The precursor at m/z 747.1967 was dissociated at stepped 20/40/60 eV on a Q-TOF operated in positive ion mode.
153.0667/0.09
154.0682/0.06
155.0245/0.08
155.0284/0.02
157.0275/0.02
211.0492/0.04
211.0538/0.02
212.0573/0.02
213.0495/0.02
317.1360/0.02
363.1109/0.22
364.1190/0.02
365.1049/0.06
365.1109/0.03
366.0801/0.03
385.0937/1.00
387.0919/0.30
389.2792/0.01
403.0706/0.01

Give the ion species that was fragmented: [2M+Na]+. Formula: C18H19ClN2O4. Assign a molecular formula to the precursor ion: C36H38Cl2N4NaO8+. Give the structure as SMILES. c1(Cl)ccc(C(CC)(NC(=O)c2cc(C3CC3)on2)C(=O)OC)cc1. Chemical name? methyl 2-(4-chlorophenyl)-2-[(5-cyclopropyl-1,2-oxazol-3-yl)formamido]butanoate.
